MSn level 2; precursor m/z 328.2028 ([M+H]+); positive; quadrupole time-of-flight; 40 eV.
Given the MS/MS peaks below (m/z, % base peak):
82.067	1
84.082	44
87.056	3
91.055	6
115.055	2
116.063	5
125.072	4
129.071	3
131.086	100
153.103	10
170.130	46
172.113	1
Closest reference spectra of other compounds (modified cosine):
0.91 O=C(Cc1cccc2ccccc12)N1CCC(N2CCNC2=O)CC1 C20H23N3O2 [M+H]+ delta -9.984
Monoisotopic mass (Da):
327.1947
State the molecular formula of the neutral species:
C19H25N3O2
MS2 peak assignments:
170.130 C8H16N3O+, 153.103 C8H13N2O+, 131.086 C10H11+, 125.072 C6H9N2O+, 116.063 C9H8+, 91.055 C7H7+, 87.056 C3H7N2O+, 84.082 C5H10N+
Output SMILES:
O=C(Cc1ccc2c(c1)CCC2)N1CCC(N2CCNC2=O)CC1
Name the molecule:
1-{1-[2-(2,3-dihydro-1H-inden-5-yl)acetyl]piperidin-4-yl}imidazolidin-2-one
